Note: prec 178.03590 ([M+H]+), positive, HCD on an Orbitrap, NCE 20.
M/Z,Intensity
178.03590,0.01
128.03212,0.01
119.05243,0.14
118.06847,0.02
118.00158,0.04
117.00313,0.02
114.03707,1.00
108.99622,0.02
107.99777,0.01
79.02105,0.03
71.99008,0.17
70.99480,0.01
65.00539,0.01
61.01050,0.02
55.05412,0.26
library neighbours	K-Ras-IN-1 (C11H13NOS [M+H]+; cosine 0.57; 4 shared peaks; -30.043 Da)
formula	C6H11NOS2
fragments	114.03707 C5H8NS+; 71.99008 C2H2NS+; 55.05412 C4H7+
name	4-Methylsulfinylbutyl isothiocyanate
smiles	C[S+]([O-])CCCCN=C=S
main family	Brassicaceae
